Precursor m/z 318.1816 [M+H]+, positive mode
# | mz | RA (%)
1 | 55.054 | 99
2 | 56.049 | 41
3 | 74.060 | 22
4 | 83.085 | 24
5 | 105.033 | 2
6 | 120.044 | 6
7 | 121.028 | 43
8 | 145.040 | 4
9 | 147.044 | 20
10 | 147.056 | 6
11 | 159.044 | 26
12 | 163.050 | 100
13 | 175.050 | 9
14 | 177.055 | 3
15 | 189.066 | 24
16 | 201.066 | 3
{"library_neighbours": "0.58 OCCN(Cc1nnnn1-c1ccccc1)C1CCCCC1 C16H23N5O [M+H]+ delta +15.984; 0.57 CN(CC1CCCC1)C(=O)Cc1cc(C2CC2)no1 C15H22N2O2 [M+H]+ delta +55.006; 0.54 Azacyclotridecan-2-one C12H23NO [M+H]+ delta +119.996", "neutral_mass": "317.1739", "formula": "C17H23N3O3", "fragments": "163.050 C8H7N2O2+; 56.049 C3H6N+; 55.054 C4H7+", "smiles": "OC(CNC1CCCCC1)COc1ccc(-c2nnco2)cc1", "instrument": "Orbitrap ID-X", "collision_energy": "60% (normalized)"}
